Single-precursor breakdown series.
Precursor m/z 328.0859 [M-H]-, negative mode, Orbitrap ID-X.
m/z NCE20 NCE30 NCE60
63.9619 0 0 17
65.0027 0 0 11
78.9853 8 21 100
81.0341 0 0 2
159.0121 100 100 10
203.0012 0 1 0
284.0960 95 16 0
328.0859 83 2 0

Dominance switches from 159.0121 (C6H7O3S-) to 78.9853 (CH3O2S-) across the collision energy range.
Fragments	284.0960 C13H18NO4S-, 159.0121 C6H7O3S-, 78.9853 CH3O2S-, 65.0027 C4HO-, 63.9619 O2S-
Formula	C14H19NO6S
Smiles	c1(C)oc(C(=O)N2CCCCC2CC(=O)O)cc1S(C)(=O)=O
